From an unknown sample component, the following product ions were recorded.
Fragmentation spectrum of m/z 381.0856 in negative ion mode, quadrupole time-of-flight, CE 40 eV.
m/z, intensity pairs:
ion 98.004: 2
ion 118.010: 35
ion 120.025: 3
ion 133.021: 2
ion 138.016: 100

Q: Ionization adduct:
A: [M-H]-
Q: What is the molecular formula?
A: C16H16F2N4O3S
Q: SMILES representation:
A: CCn1cc(C2OCCC2NS(=O)(=O)c2c(F)cc(C#N)cc2F)cn1
